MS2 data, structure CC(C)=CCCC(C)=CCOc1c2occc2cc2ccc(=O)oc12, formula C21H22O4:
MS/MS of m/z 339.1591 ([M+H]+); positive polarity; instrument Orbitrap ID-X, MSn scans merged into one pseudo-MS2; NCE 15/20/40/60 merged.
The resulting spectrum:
Masse 203.0339 Int. 100 [C11H7O4+]
Masse 137.1323 Int. 82 [C10H17+]
Masse 95.0855 Int. 67
Masse 147.0441 Int. 63
Masse 81.0698 Int. 38 [C6H9+]
Masse 91.0541 Int. 30
Masse 67.0542 Int. 26 [C5H7+]
Masse 55.0542 Int. 18 [C4H7+]
Masse 65.0385 Int. 16 [C5H5+]
Masse 131.0492 Int. 12
Masse 41.0386 Int. 11 [C3H5+]
Masse 129.0334 Int. 10
Masse 175.0393 Int. 10 [C10H7O3+]
Masse 57.0698 Int. 9 [C4H9+]
Masse 243.0653 Int. 8 [C14H11O4+]
Masse 79.0542 Int. 7 [C6H7+]
Masse 229.0497 Int. 5
Masse 93.0699 Int. 5
Masse 157.0284 Int. 5 [C10H5O2+]
Masse 53.0386 Int. 5 [C4H5+]
